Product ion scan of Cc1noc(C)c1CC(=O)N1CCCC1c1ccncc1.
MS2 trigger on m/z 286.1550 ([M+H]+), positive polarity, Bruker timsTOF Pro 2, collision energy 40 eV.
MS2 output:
productMz:70.065 intensity:10 assignment:C4H8N+, productMz:79.042 intensity:16 assignment:C5H5N+, productMz:80.050 intensity:100 assignment:C5H6N+, productMz:93.058 intensity:33 assignment:C6H7N+, productMz:105.045 intensity:5 assignment:C6H5N2+,
productMz:106.066 intensity:46 assignment:C7H8N+, productMz:110.060 intensity:67 assignment:C6H8NO+, productMz:117.058 intensity:31 assignment:C8H7N+, productMz:119.061 intensity:10 assignment:C7H7N2+, productMz:120.068 intensity:8 assignment:C7H8N2+,
productMz:120.082 intensity:19 assignment:C8H10N+, productMz:121.077 intensity:27 assignment:C7H9N2+, productMz:130.066 intensity:92 assignment:C9H8N+, productMz:132.082 intensity:47 assignment:C9H10N+, productMz:147.056 intensity:6 assignment:C8H7N2O+,
productMz:147.092 intensity:94 assignment:C9H11N2+, productMz:148.064 intensity:15 assignment:C8H8N2O+, productMz:148.100 intensity:58 assignment:C9H12N2+, productMz:175.087 intensity:7 assignment:C10H11N2O+, productMz:286.157 intensity:29 assignment:C16H20N3O2+
Collision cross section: 167.3
